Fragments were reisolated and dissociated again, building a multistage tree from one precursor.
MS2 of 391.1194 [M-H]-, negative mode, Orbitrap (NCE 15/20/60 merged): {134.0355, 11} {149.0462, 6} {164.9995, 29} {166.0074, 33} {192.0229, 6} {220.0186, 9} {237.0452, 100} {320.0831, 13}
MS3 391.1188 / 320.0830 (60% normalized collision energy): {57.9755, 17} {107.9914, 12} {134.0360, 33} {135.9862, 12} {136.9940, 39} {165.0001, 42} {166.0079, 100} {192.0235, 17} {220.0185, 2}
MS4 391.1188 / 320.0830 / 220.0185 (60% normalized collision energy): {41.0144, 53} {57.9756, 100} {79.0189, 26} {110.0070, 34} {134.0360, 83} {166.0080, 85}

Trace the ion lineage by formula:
C16H19N6O4S-, minus C3H5NO gives C13H14N5O3S-, minus C4H8N2O gives C9H6N3O2S-
formula: C16H20N6O4S
smiles: CC(Sc1nnc(-c2ccco2)n1CCC(N)=O)C(=O)NC(=O)NC1CC1
